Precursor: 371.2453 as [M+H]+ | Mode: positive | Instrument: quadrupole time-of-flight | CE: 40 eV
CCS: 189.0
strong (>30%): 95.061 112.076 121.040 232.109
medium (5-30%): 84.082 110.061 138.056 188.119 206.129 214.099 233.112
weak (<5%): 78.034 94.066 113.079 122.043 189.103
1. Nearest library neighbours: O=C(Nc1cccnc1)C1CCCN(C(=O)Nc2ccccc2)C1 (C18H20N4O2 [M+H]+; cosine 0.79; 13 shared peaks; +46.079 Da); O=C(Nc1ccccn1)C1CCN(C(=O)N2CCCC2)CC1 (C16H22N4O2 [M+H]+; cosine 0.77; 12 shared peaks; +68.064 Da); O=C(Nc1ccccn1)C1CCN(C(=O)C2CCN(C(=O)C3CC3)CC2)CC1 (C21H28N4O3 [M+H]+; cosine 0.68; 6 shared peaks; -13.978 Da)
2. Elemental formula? C21H30N4O2
3. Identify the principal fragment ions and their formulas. 232.109 C12H14N3O2+, 214.099 C12H12N3O+, 188.119 C11H14N3+, 138.056 C7H8NO2+, 121.040 C6H5N2O+, 112.076 C6H10NO+, 95.061 C5H7N2+, 84.082 C5H10N+
4. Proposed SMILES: O=C(Nc1ccccn1)C1CCN(C(=O)NCCC2CC3CCC2C3)CC1
